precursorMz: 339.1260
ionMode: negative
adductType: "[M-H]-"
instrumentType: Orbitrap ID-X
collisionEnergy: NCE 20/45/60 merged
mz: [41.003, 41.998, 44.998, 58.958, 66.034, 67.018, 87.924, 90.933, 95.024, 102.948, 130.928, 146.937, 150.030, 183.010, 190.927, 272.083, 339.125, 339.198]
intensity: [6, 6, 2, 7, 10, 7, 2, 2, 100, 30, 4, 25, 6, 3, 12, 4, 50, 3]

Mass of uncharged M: 340.1336. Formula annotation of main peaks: 41.998 CNO-, 41.003 C2HO-. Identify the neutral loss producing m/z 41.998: C17H16FN3O. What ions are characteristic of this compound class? 41.998 = cyanate. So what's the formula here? C18H17FN4O2. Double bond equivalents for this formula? 12. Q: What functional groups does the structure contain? amide, benzene ring, aryl fluoride. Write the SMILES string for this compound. O=C(NCC(Cc1cccc(F)c1)n1cccc1)c1ccc(=O)[nH]n1.
